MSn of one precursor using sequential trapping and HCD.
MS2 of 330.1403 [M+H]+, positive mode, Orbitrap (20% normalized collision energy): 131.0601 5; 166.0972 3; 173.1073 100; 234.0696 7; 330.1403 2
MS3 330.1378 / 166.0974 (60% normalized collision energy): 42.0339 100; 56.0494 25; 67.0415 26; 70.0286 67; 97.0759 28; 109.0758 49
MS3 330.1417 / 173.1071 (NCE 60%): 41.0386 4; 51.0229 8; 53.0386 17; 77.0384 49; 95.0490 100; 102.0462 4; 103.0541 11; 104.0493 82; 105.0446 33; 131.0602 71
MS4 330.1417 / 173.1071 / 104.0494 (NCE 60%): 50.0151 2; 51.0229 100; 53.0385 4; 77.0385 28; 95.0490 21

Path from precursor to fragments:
C18H18F2N3O+, minus C7H5F2NO gives C11H13N2+
{"formula": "C18H17F2N3O", "smiles": "CC(C)n1nc(CNC(=O)c2ccc(F)c(F)c2)c2ccccc21", "name": "3,4-DIFLUORO-N-{[1-(PROPAN-2-YL)-1H-INDAZOL-3-YL]METHYL}BENZAMIDE"}
